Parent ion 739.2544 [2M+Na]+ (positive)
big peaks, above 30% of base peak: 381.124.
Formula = C19H19FN2O4
Instrument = Bruker timsTOF Pro 2
Collision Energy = 40 eV
Ccs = 268.0
